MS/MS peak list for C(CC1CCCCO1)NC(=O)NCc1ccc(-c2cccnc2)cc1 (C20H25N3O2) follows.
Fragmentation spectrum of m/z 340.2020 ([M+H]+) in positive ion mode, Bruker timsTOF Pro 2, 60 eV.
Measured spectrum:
141.0710; 0.03
154.0658; 0.02 <C11H8N+>
155.0734; 0.02 <C11H9N+>
156.0814; 0.03 <C11H10N+>
167.0742; 0.23 <C12H9N+>
168.0816; 0.40 <C12H10N+>
169.0895; 1.00 <C12H11N+>
185.1083; 0.05 <C12H13N2+>
211.0875; 0.54 <C13H11N2O+>
